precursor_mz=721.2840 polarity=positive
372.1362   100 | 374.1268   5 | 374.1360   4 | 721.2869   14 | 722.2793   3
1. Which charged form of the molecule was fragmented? [2M+Na]+
2. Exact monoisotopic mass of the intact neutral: 349.1460
3. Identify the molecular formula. C17H23N3O3S
4. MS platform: Bruker timsTOF Pro 2
5. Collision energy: 20 eV
6. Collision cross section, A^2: 256.5
